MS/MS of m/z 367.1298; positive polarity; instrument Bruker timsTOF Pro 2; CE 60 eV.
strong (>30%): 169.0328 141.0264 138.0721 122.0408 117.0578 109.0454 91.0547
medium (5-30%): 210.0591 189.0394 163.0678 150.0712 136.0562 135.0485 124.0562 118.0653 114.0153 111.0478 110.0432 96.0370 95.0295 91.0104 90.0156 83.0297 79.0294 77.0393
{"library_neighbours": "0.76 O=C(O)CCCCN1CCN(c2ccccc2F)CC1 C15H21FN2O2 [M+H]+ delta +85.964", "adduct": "[M+H]+", "neutral_mass": "366.1216", "formula": "C16H14F4N6", "fragments": "169.0328 C6H3F2N4+; 138.0721 C8H9FN+; 122.0408 C7H5FN+", "groups": "aniline nitrogen; benzene ring; piperazine; trifluoromethyl; aryl fluoride", "smiles": "Fc1ccccc1N1CCN(c2ccc3nnc(C(F)(F)F)n3n2)CC1"}
